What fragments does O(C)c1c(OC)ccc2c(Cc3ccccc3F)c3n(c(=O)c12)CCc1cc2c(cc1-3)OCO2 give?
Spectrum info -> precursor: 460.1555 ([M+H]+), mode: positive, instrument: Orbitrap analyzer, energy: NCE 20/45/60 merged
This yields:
mz,intensity,formula
46.0649,3,
107.0850,3,C8H11+
109.0444,12,C7H6F+
119.0850,12,
135.0801,2,C9H11O+
176.0704,4,C10H10NO2+
302.0809,2,C19H12NO3+
318.0763,3,C19H12NO4+
321.0630,8,C18H11NO5+
332.0913,4,C20H14NO4+
336.0866,5,C19H14NO5+
372.1001,3,C26H14NO2+
402.1141,38,C24H17FNO4+
416.1298,7,C25H19FNO4+
427.1218,4,C26H18FNO4+
430.1086,70,C25H17FNO5+
444.1262,2,C26H19FNO5+
445.1321,38,C26H20FNO5+
460.1555,100,C27H23FNO5+
